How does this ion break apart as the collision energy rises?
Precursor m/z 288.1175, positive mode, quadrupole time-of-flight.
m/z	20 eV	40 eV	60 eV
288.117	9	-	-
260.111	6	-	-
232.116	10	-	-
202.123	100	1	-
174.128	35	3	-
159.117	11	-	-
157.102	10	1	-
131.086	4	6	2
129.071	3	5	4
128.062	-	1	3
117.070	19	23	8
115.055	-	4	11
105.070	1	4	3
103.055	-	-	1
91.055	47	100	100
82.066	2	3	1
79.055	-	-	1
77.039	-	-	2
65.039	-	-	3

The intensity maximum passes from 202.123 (C13H16NO+) at low energy to 91.055 (C7H7+) at high energy.
Adduct: [M+H]+
Fragments: 202.123 C13H16NO+; 174.128 C12H16N+; 159.117 C12H15+; 157.102 C12H13+; 117.070 C9H9+; 115.055 C9H7+; 91.055 C7H7+
Formula: C15H17N3OS
Smiles: O=C(c1cnns1)N1CCC(Cc2ccccc2)CC1
